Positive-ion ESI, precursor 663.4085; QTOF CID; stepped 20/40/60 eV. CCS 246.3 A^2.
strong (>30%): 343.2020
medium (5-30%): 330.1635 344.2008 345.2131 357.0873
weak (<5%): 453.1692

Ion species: [2M+Na]+. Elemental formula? C18H28N2O3.
